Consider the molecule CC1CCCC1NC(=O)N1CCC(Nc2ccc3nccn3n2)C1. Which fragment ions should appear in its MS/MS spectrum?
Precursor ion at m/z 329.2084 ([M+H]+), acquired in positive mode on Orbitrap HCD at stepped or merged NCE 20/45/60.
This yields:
	329.209 : 93.9
	230.104 : 11.7
	204.125 : 100.0
	176.093 : 9.8
	175.098 : 11.1
	135.066 : 32.4
	120.056 : 17.0
	70.065 : 7.0
